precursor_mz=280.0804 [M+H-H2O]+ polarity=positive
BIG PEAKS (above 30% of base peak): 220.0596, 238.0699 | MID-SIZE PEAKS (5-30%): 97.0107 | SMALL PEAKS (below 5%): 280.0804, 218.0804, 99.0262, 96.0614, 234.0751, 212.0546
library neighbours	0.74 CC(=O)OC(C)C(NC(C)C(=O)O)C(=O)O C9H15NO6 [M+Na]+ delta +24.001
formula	C12H16BNO5S
fragments	238.0699 C10H13BNO3S+; 220.0596 C10H11BNO2S+; 218.0804 C11H13BNOS+; 99.0262 C5H7S+; 97.0107 C5H5S+
rdbe	6
smiles	O=C(O)CC1CCC(NC(=O)Cc2cccs2)B(O)O1
name	Vaborbactam
instrument	Orbitrap ID-X
collision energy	30% (normalized)
